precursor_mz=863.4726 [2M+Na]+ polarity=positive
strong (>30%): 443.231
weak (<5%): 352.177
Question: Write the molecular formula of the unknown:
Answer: C26H32N2O3
Question: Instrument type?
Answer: Bruker timsTOF Pro 2
Question: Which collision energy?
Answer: 60 eV
Question: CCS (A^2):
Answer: 295.5
